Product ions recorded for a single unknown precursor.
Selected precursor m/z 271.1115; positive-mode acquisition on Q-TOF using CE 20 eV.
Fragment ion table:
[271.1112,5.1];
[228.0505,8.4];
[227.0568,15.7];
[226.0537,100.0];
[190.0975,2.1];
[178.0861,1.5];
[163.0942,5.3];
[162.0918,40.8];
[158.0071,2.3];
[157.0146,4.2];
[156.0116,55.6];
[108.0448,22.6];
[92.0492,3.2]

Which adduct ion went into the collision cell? [M+H]+
So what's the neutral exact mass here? 270.1038
Formula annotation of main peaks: 226.0537 C10H12NO3S+; 162.0918 C10H12NO+; 156.0116 C6H6NO2S+
From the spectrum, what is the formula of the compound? C12H18N2O3S
What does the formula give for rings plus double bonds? 5
Substructure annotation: amide; sulfonamide; benzene ring
Best-matching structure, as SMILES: CCCC(=O)Nc1ccc(S(=O)(=O)N(C)C)cc1
